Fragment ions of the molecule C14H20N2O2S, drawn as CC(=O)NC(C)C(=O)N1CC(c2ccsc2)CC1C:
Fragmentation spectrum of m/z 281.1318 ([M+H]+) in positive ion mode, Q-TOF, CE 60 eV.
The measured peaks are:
M/Z:
70.065 93.056 97.011 99.026 106.063 115.054 117.072 119.083 123.027 126.038 151.059
Abund:
4 8 100 20 5 7 15 5 6 10 6
Ion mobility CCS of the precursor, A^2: 166.1
